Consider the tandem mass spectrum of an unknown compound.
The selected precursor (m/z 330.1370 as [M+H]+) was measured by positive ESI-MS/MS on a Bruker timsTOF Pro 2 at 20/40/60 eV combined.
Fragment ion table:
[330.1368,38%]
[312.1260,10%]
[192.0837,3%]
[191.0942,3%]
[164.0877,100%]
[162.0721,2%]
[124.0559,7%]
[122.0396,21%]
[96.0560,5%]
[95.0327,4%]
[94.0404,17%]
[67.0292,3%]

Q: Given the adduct [M+H]+, what is the neutral mass? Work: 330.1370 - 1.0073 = 329.1297 Da.
Formula: C16H16FN5O2, +2.8 ppm, RDBE 11 (one of 45 candidates at 10 ppm).
Identify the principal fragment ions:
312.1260 C16H15FN5O+, loss of water (H2O)
192.0837 C11H11FNO+, loss of C5H6N4O
164.0877 C10H11FN+, loss of C6H6N4O2
124.0559 C7H7FN+, loss of C9H10N4O2
122.0396 C7H5FN+, loss of C9H12N4O2
96.0560 C4H6N3+, loss of C12H11FN2O2
94.0404 C4H4N3+, loss of C12H13FN2O2
In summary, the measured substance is Nc1nccnc1C(=O)NC1CCCN(c2ccccc2F)C1=O, of composition C16H16FN5O2.
